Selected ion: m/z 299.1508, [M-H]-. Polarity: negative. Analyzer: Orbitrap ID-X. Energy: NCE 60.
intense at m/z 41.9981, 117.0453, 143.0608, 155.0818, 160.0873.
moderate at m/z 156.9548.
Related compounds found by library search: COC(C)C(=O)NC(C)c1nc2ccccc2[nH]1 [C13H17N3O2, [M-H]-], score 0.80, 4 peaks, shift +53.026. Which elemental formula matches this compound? C16H20N4O2. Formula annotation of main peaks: 160.0873 C9H10N3-, 143.0608 C9H7N2-, 41.9981 CNO-. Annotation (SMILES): CC(NC(=O)C1CCN(C)C(=O)C1)c1nc2ccccc2[nH]1. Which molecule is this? N-[(1S)-1-(1H-1,3-benzodiazol-2-yl)ethyl]-1-methyl-2-oxopiperidine-4-carboxamide.
